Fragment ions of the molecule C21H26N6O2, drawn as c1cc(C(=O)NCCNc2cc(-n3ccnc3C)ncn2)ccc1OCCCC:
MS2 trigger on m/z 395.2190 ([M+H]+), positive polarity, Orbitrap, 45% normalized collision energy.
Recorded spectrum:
121.0281 ... 1000 C7H5O2+
164.0703 ... 28 C9H10NO2+
176.0930 ... 133 C8H10N5+
177.0910 ... 654 C11H13O2+
202.1095 ... 21 C10H12N5+
220.1336 ... 41 C13H18NO2+
395.2197 ... 36 C21H27N6O2+
